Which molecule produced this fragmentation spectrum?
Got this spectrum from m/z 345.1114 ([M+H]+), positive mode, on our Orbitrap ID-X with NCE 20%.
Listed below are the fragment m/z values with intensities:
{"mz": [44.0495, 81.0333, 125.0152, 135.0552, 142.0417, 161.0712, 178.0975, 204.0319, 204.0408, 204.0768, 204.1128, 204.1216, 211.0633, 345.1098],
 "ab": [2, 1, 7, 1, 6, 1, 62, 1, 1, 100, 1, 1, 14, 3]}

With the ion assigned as [M+H]+, the free molecule has mass 345.1114 - 1.0073 = 344.1041.
Of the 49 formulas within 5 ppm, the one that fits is C17H17ClN4O2 (+0.3 ppm, RDBE 11).
Explained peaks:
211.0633 C10H12ClN2O+, loss of C7H6N2O
204.0768 C10H10N3O2+, loss of C7H8ClN
178.0975 C9H12N3O+, loss of C8H6ClNO
142.0417 C7H9ClN+, loss of C10H9N3O2
125.0152 C7H6Cl+, loss of C10H12N4O2; chlorobenzyl
The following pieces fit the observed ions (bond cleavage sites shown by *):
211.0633 *CCNC(=O)NCc1ccc(Cl)cc1
204.0768 *C(=O)NCCn1cc(-c2ccoc2)cn1
178.0975 *NCCn1cc(-c2ccoc2)cn1
142.0417 *NCc1ccc(Cl)cc1
The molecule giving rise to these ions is O=C(NCCn1cc(-c2ccoc2)cn1)NCc1ccc(Cl)cc1 (C17H17ClN4O2).
